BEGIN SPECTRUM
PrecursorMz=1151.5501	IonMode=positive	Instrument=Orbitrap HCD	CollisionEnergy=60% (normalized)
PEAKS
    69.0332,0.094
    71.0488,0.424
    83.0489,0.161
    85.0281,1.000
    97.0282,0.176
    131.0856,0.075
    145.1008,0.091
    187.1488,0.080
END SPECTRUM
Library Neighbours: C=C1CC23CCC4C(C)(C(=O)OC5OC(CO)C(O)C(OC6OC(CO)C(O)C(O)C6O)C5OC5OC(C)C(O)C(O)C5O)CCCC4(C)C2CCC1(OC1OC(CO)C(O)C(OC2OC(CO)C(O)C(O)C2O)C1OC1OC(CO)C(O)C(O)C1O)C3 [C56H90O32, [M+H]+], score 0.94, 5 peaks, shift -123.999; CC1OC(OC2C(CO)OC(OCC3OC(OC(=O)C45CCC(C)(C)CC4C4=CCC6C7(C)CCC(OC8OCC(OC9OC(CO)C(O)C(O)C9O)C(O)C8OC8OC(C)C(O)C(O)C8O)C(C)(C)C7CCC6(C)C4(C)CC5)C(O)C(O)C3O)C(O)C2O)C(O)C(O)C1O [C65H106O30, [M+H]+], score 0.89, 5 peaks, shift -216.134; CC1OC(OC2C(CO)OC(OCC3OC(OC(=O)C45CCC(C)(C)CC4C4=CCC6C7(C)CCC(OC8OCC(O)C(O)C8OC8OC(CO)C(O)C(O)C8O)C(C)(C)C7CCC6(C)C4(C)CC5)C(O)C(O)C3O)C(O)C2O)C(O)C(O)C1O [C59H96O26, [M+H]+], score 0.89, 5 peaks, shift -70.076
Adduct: [M+H]+
Formula: C54H86O26
Class: Lipids and lipid-like molecules > Prenol lipids > Terpene glycosides
Groups: carboxylic acid, ester, alcohol, glycoside
Smiles: CC1OC(OC2C(CO)OC(OCC3OC(OC(=O)C45CCC6(C)C(=CCC7C8(C)CC(O)C(O)C(C)(C(=O)O)C8CCC76C)C4CC(C)(C)CC5O)C(OC4OC(CO)C(O)C(O)C4O)C(O)C3O)C(O)C2O)C(O)C(O)C1O
